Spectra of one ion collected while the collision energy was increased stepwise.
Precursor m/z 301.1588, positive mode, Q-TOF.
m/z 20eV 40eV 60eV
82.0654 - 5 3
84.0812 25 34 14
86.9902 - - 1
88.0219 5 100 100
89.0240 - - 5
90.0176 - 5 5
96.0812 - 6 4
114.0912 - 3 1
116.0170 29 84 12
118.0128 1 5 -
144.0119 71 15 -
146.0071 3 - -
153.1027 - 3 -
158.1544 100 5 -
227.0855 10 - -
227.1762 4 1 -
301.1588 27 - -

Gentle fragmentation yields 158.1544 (C9H20NO+) as the main ion, while stronger fragmentation makes 88.0219 (C3H6NS+) the main ion.
1. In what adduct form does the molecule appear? [M+H]+
2. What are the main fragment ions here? 158.1544 C9H20NO+; 144.0119 C5H6NO2S+; 116.0170 C4H6NOS+; 88.0219 C3H6NS+; 84.0812 C5H10N+
3. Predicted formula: C14H24N2O3S
4. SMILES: CC(C)COC1CCN(C(=O)CN2CSCC2=O)CC1
5. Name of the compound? 3-{2-[4-(2-methylpropoxy)piperidin-1-yl]-2-oxoethyl}-1,3-thiazolidin-4-one
